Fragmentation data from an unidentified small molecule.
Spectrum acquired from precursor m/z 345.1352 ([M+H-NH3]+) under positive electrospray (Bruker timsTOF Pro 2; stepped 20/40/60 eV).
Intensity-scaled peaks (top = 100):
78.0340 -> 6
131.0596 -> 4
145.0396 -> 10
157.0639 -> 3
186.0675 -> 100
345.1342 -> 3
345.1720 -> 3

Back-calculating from [M+H-NH3]+, 345.1352 + 16.0193 yields a neutral mass of 361.1545 Da.
Taking C20H19N5O2 from the 65 candidates at 10 ppm (+1.7 ppm error, RDBE 14).
Product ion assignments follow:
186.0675 C10H8N3O+, loss of C10H9NO
131.0596 C8H7N2+, loss of C12H10N2O2
78.0340 C5H4N+, loss of C15H13N3O2
Annotation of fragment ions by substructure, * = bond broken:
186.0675 *C(=O)c1cnn(-c2ccccn2)c1C
78.0340 *c1ccccn1
Assigned: (3S)-2-[5-methyl-1-(pyridin-2-yl)-1H-pyrazole-4-carbonyl]-1,2,3,4-tetrahydroisoquinoline-3-carboxamide / C20H19N5O2 / Cc1c(C(=O)N2Cc3ccccc3CC2C(N)=O)cnn1-c1ccccn1
